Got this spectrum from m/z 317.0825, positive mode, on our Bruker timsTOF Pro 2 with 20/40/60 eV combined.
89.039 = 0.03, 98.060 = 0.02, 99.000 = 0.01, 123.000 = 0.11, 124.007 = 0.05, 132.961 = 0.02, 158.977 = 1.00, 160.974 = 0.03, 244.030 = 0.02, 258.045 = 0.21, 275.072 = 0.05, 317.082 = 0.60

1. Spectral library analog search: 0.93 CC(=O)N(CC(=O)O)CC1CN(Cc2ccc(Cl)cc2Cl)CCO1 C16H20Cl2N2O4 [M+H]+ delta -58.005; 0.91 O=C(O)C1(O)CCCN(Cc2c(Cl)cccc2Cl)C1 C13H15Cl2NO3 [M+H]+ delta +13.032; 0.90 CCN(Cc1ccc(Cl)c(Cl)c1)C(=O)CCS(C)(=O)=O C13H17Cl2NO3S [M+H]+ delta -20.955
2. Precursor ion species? [M+H]+
3. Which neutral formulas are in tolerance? C13H9F5N4 (+1.5 ppm), C14H18Cl2N2O2 (+2.2 ppm), C10H18F2N2O3S2 (+8.0 ppm), C12H19F3O2S2 (-8.3 ppm), C10H18FO8P (+9.1 ppm); 74 CHNOPSFCl formulas within 10 ppm
4. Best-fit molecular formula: C14H18Cl2N2O2
5. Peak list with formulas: 275.072 C12H17Cl2N2O+; 258.045 C12H14Cl2NO+; 158.977 C7H5Cl2+; 124.007 C7H5Cl+; 123.000 C7H4Cl+
6. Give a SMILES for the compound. c1cc(Cl)c(Cl)c(CN2CCOC(CNC(C)=O)C2)c1
